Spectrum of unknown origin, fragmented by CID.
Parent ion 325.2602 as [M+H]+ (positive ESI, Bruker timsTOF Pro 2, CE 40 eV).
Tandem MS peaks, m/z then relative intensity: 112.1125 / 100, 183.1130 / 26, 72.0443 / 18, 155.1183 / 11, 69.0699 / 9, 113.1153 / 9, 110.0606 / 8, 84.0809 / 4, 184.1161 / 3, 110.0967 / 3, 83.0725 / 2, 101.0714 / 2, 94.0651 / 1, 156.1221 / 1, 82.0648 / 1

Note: [M+H]+ assumed; M = 325.2602 - 1.0073 = 324.2529 Da.
8 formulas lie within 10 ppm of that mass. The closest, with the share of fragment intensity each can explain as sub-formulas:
C17H32N4O2 +1.2 ppm, 92%
C10H29FN10O +6.0 ppm, 67%
C13H28N10 +9.5 ppm, 60%
With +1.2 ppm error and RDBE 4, C17H32N4O2 fits the fragments better than the alternatives.
Fragment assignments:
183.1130 C9H15N2O2+, loss of C8H18N2
155.1183 C8H15N2O+, loss of C9H18N2O
112.1125 C7H14N+, loss of C10H19N3O2
110.0606 C6H8NO+, loss of C11H25N3O
84.0809 C5H10N+, loss of C12H23N3O2; tetrahydropyridinium (piperidine type)
72.0443 C3H6NO+, loss of C14H27N3O
69.0699 C5H9+, loss of C12H24N4O2
Structural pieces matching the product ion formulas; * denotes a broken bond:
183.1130 *C(=O)C1CCCN(C(=O)N(C)C)C1
155.1183 *C1CCCN(C(=O)N(C)C)C1
112.1125 *C1CCN(C)CC1C
72.0443 *C(=O)N(C)C
The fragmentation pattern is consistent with CC1CN(C)CCC1N(C)C(=O)C1CCCN(C(=O)N(C)C)C1, formula C17H32N4O2.
